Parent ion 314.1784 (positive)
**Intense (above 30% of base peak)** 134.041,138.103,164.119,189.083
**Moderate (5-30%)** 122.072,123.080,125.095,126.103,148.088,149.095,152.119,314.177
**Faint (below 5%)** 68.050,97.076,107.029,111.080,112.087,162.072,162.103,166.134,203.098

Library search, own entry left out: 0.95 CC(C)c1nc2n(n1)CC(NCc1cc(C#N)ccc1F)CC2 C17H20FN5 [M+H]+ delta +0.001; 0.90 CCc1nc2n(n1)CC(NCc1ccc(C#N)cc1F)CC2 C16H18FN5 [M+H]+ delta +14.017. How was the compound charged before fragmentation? [M+H]+. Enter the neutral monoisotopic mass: 313.1703. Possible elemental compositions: C14H29F2NS2 (+0.6 ppm), C14H21F2N5O (-0.9 ppm), C17H20FN5 (+2.7 ppm), C12H23N7OS (+8.4 ppm); 24 CHNOPSFCl formulas within 10 ppm. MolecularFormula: C17H20FN5. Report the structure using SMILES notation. CC(C)c1nc2n(n1)CC(NCc1ccc(C#N)cc1F)CC2. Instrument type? Bruker timsTOF Pro 2. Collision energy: 40 eV. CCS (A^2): 179.2.
